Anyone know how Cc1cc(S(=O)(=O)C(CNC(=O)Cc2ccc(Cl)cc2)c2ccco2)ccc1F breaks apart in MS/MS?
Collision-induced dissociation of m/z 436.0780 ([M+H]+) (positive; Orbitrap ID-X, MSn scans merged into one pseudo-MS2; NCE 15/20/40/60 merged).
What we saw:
#m/z | intensité | attribution
44.013 | 3 | CH2NO+
55.054 | 2 | C4H7+
65.038 | 3 | C5H5+
67.042 | 4 | 
67.054 | 14 | C5H7+
80.049 | 3 | C5H6N+
82.065 | 24 | C5H8N+
83.049 | 5 | C5H7O+
110.060 | 100 | C6H8NO+
125.015 | 53 | C7H6Cl+
262.063 | 67 | C14H13ClNO2+
